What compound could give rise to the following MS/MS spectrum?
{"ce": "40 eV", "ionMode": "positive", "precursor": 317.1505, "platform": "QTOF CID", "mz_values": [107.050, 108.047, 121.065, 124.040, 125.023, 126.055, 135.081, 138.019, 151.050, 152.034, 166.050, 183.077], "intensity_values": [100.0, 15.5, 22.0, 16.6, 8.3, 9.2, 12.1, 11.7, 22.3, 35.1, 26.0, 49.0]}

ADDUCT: [M+H]+
FORMULA: C17H20N2O4
SMILES: c1c(OC)c(C(=O)N(C)C(C)Cc2ccc(O)cc2)c[nH]c1=O
